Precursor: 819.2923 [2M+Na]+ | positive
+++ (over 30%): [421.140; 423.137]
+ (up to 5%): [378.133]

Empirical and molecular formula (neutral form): C21H23ClN4O2
Proposed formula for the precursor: C42H46Cl2N8NaO4+
Double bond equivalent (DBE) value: 12
MS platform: Bruker timsTOF Pro 2
CE: 60 eV
Collision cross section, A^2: 277.1
